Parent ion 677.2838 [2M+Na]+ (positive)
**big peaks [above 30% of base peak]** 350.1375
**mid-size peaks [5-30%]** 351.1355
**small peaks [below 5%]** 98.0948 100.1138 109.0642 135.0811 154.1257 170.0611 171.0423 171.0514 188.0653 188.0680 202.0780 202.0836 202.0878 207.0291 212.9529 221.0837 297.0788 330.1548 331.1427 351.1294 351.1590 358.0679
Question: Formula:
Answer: C19H21NO4
Question: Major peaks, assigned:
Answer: 350.1375 C19H21NNaO4+, 135.0811 C9H11O+
Question: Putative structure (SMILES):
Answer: COc1ccc(C(C)C(=O)NCC(C(=O)O)c2ccccc2)cc1
Question: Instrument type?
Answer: Bruker timsTOF Pro 2
Question: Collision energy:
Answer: 60 eV
Question: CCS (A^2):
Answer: 252.5
